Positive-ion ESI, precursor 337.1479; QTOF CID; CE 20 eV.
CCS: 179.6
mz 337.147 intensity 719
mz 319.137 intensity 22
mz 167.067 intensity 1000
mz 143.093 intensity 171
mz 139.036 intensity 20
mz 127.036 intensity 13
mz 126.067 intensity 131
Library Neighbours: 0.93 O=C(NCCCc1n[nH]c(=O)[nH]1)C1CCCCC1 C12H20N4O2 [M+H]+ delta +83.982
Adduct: [M+H]+
Neutral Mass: 336.1398
Formula: C16H18F2N4O2
Precursor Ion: C16H19F2N4O2+
Fragments: 167.067 C10H9F2+, 143.093 C5H11N4O+, 126.067 C5H8N3O+
Groups: amide, benzene ring, aryl fluoride
Smiles: O=C(NCCCc1nc(=O)[nH][nH]1)C1(c2ccc(F)cc2F)CCC1
